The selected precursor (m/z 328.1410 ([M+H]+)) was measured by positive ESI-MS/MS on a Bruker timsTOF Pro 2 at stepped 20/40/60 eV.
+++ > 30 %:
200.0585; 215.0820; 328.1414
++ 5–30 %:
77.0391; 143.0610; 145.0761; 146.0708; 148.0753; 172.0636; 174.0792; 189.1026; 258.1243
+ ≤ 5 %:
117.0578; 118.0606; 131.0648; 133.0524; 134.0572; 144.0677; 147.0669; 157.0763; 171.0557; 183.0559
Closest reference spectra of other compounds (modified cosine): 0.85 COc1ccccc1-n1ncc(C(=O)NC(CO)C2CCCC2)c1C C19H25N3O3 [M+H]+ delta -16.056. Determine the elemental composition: C16H17N5O3. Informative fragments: 77.0391 = phenyl. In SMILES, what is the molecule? COc1ccccc1-n1ncc(C(=O)NC(C)c2ncon2)c1C. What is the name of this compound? 1-(2-methoxyphenyl)-5-methyl-N-[1-(1,2,4-oxadiazol-3-yl)ethyl]-1H-pyrazole-4-carboxamide.
